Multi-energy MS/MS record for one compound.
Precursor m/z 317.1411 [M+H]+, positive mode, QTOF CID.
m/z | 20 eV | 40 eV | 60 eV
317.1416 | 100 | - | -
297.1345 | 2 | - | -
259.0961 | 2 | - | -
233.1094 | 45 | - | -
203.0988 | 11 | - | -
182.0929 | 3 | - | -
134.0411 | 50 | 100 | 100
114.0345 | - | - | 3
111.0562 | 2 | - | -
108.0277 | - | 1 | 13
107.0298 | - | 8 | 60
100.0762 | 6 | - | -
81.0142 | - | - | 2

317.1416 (C16H18FN4O2+) rules the low-energy spectrum, and 134.0411 (C8H5FN+) rules the high-energy one.
Assign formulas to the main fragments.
233.1094 C13H14FN2O+, 203.0988 C12H12FN2+, 134.0411 C8H5FN+, 107.0298 C7H4F+
Anyone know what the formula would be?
C16H17FN4O2
Q: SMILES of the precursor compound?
Cc1noc(C2CN(Cc3ccc(F)c(C#N)c3)CC(C)O2)n1
Molecule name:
2-fluoro-5-{[(2R,6R)-2-methyl-6-(3-methyl-1,2,4-oxadiazol-5-yl)morpholin-4-yl]methyl}benzonitrile
